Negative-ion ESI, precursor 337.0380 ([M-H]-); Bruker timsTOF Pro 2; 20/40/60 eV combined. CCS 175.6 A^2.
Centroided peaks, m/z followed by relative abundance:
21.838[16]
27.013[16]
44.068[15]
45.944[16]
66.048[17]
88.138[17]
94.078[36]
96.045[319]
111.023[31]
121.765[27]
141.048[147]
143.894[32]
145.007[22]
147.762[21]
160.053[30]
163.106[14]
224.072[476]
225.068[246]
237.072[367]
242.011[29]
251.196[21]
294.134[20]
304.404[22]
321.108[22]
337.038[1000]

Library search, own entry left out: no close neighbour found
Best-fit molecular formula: C13H11ClF4N2O2
Product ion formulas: 96.045 C5H6NO-
Q: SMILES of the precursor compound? O=C(N)C1CN(C(=O)c2ccc(Cl)c(F)c2)CC1C(F)(F)F
